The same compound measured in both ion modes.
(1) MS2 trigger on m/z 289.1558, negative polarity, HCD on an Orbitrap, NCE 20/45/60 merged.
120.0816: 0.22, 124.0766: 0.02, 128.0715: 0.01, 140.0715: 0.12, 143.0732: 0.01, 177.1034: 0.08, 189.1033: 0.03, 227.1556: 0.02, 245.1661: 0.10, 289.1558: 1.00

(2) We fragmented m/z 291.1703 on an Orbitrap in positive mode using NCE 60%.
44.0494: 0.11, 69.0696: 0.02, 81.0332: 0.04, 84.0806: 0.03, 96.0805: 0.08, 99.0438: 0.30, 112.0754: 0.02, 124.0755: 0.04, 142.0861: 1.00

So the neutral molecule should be 290.1631 from 289.1558 as [M-H]-, 290.1630 from 291.1703 as [M+H]+.
- What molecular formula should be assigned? C16H22N2O3
- Peak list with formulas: from the [M+H]+ precursor, 142.0861 C7H12NO2+, 124.0755 C7H10NO+, 99.0438 C5H7O2+, 96.0805 C6H10N+, 44.0494 C2H6N+
- Give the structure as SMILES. Cc1ccc(NC(=O)CN2CCC(C(=O)O)CC2)c(C)c1
- Chemical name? 1-{[(2,4-dimethylphenyl)carbamoyl]methyl}piperidine-4-carboxylic acid
